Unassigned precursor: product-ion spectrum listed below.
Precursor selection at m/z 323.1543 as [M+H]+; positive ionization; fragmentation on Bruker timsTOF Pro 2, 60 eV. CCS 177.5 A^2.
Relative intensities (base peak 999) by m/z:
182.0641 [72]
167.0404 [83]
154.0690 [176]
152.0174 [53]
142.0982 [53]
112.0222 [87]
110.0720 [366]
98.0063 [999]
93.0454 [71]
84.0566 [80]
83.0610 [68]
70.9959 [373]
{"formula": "C15H22N4O2S", "smiles": "n1c(CC(=O)Nc2ccn(CCOC)n2)csc1C(C)(C)C", "name": "2-(2-tert-butyl-1,3-thiazol-4-yl)-N-[1-(2-methoxyethyl)-1H-pyrazol-3-yl]acetamide"}
